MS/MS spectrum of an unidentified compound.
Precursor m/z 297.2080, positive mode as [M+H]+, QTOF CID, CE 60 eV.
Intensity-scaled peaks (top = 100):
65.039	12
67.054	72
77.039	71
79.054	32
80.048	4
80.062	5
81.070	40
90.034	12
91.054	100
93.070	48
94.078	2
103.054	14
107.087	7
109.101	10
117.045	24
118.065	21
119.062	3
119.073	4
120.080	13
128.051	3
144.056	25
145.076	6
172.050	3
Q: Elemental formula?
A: C18H24N4
Q: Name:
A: 1-methyl-N-({4-[(1H-1,2,4-triazol-1-yl)methyl]phenyl}methyl)bicyclo[4.1.0]heptan-2-amine
Q: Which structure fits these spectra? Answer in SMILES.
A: CC12CC1CCCC2NCc1ccc(Cn2cncn2)cc1
